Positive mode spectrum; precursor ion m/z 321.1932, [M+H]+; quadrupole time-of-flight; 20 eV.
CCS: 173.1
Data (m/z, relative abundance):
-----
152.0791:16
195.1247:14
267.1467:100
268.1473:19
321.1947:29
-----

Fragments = 267.1467 C12H19N4O3+, 195.1247 C9H15N4O+
Formula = C16H24N4O3
Smiles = COc1ccnc(N2CCN(C(=O)C(C)OCC3CC3)CC2)n1
